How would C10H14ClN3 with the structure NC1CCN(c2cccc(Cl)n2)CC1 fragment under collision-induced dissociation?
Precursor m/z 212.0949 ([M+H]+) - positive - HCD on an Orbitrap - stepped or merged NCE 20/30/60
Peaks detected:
55.054 18
105.045 11
141.021 100
167.037 8
195.069 62
212.096 11
